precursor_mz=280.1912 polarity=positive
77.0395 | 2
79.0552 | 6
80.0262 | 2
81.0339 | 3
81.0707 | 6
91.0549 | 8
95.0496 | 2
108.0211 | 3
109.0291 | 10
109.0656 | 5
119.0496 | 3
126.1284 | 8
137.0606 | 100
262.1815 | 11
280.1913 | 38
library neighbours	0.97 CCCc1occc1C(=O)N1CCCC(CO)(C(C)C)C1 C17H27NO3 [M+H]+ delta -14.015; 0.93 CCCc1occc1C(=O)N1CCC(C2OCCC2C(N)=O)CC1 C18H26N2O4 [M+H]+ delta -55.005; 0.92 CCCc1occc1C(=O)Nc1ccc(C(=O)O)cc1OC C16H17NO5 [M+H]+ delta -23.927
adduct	[M+H]+
formula	C16H25NO3
fragments	262.1815 C16H24NO2+; 137.0606 C8H9O2+; 126.1284 C8H16N+; 109.0291 C6H5O2+; 91.0549 C7H7+
neutral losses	H2O (water) to 262.1815
groups	amide, alcohol, furan
smiles	C1(O)CCN(C(=O)c2ccoc2CCC)CC(C)(C)C1
name	6,6-dimethyl-1-(2-propylfuran-3-carbonyl)azepan-4-ol
instrument	Bruker timsTOF Pro 2
collision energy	20/40/60 eV combined
ccs	164.1
